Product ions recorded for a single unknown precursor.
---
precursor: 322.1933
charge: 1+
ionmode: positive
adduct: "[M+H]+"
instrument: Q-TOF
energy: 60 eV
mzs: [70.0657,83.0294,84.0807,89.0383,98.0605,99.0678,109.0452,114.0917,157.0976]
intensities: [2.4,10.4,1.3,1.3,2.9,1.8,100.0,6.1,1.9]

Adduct [M+H]+ -> M = 322.1933 - 1.0073 = 321.1860 Da
Within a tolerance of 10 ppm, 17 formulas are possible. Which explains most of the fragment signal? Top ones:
C10H24FN9S +0.3 ppm, 99%
C14H25F2N3O3 -1.2 ppm, 21%
C17H24FN3O2 +2.4 ppm, 100%
C10H21F2N9O +7.2 ppm, 99%
C12H22F3N7 -8.9 ppm, 97%
best_formula=C17H24FN3O2 ppm_error=+2.4 rdbe=7
Going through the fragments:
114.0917 C6H12NO+, loss of C11H13FN2O
109.0452 C7H6F+, loss of C10H19N3O2; fluorobenzyl
The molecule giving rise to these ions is O=C(NCCN1CCOCC1)N(Cc1ccccc1F)C1CC1 (C17H24FN3O2).
